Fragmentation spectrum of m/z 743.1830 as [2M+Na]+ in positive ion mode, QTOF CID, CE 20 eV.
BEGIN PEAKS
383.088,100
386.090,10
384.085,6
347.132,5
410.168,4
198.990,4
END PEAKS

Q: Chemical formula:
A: C18H20N2O2S2
Q: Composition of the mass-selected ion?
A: C36H40N4NaO4S4+
